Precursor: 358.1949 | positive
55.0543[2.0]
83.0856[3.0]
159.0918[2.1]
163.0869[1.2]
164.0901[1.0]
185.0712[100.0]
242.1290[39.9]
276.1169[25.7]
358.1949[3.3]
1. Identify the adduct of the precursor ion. [M+H]+
2. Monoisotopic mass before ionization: 357.1875
3. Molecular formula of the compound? C20H27N3OS
4. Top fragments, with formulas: 276.1169 C14H18N3OS+; 242.1290 C14H16N3O+; 185.0712 C11H9N2O+; 83.0856 C6H11+
5. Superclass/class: Organoheterocyclic compounds > Azoles > Pyrazoles
6. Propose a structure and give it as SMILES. Cc1cc(C(=O)NCCCSC2CCCCC2)n(-c2ccccc2)n1
7. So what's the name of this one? N-[3-(CYCLOHEXYLSULFANYL)PROPYL]-3-METHYL-1-PHENYL-1H-PYRAZOLE-5-CARBOXAMIDE
8. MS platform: Orbitrap ID-X
9. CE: NCE 30
